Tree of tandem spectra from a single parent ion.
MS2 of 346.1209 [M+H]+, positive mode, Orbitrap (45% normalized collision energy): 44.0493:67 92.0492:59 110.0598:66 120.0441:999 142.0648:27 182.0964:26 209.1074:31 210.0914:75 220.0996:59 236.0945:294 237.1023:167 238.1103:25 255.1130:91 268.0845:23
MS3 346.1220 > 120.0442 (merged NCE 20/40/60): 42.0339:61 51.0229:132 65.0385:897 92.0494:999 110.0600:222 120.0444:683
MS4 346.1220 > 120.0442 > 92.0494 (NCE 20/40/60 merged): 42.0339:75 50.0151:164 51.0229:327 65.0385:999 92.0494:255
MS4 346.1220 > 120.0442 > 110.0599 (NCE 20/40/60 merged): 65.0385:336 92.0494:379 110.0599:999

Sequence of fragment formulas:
C17H20N3O3S+ -(C10H14N2O2S)-> C7H6NO+ -(CO)-> C6H6N+
{"formula": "C17H19N3O3S", "smiles": "Cc1ccc(C(=O)N2CCc3ccc(S(=O)(=O)N(C)C)cc32)cn1", "name": "N,N-dimethyl-1-(6-methylpyridine-3-carbonyl)-2,3-dihydro-1H-indole-6-sulfonamide"}
